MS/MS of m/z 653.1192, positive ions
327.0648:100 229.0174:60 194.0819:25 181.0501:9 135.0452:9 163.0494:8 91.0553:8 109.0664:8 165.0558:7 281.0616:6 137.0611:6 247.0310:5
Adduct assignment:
[2M+H]+
State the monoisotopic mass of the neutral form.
326.0573
Determine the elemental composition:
C13H14N2O6S
Key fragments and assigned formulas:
327.0648 C13H15N2O6S+, 135.0452 C8H7O2+, 91.0553 C7H7+
Annotated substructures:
carboxylic acid, methoxy, sulfonamide, benzene ring
What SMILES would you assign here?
COc1ccc(CC(=O)O)cc1S(=O)(=O)Nc1cnoc1C
What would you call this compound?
2-{4-methoxy-3-[(5-methyl-1,2-oxazol-4-yl)sulfamoyl]phenyl}acetic acid
Instrument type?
Bruker timsTOF Pro 2
Energy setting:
stepped 20/40/60 eV
CCS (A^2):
229.7
